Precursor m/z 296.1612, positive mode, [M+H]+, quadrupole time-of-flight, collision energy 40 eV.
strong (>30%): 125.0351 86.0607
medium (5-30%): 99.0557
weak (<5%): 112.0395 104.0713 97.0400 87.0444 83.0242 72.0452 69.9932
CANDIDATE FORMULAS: C14H27ClFNS (+0.8 ppm), C14H21N3O4 (+2.4 ppm), C9H22ClN7O2 (+5.3 ppm); 20 CHNOPSFCl formulas within 10 ppm
FORMULA: C14H21N3O4
FRAGMENTS: 125.0351 C5H5N2O2+; 99.0557 C4H7N2O+; 86.0607 C4H8NO+
RDBE: 6
GROUPS: ester; urea
SMILES: Cc1cc(NC(=O)NCCCC(=O)OC2CCCC2)no1
